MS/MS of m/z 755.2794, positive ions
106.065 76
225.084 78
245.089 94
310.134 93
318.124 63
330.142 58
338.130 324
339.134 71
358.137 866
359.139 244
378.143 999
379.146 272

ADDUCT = [2M+H]+
NEUTRAL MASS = 377.1351
FORMULA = C19H18F3N3O2
PRECURSOR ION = C38H37F6N6O4+
FRAGMENTS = 358.137 C19H18F2N3O2+, 330.142 C18H18F2N3O+, 318.124 C19H16N3O2+, 245.089 C11H12F3N2O+, 225.084 C11H11F2N2O+, 106.065 C7H8N+
SMILES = CC(=O)Nc1ccc(NC2CCN(c3ccccc3)C2=O)c(C(F)(F)F)c1
INSTRUMENT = Bruker timsTOF Pro 2
COLLISION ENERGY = 20/40/60 eV combined
CCS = 256.0
